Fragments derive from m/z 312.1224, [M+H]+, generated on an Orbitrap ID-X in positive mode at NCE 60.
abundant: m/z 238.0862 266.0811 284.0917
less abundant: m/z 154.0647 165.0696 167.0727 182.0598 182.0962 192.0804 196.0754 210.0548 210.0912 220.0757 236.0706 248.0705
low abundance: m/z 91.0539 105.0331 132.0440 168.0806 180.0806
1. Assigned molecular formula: C18H17NO4
2. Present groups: ester, ketone, benzene ring, pyridine
3. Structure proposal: CCOC(=O)c1cc2c(n(-c3ccccc3)c1=O)CCCC2=O
4. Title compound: ethyl 2,5-dioxo-1-phenyl-1,2,5,6,7,8-hexahydro-3-quinolinecarboxylate
